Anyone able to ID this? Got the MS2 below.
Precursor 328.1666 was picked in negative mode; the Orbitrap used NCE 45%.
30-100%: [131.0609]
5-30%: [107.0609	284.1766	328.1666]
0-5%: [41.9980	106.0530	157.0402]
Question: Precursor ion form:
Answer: [M-H]-
Question: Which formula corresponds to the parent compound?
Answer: C18H23N3O3
Question: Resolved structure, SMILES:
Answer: Cc1cccc2nc(C(=O)N3CCCC(C(C)(C)C(=O)O)C3)cn12
